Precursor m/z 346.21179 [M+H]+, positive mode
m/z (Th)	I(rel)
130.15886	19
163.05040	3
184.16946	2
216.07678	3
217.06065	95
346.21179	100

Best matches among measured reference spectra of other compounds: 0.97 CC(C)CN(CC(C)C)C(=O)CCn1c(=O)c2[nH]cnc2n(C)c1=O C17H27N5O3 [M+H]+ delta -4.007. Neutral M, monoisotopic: 345.2052. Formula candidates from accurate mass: C13H28N7O2P (+0.9 ppm), C19H27N3O3 (-2.1 ppm), C19H30ClF2N (+3.0 ppm), C17H26F3N3O (+5.0 ppm); 15 CHNOPSFCl formulas within 5 ppm. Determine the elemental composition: C19H27N3O3. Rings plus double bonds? 8. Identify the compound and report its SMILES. CCCCC(CC)CNC(=O)CCn1c(=O)[nH]c2ccccc2c1=O. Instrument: Orbitrap ID-X. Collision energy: 15% (normalized).
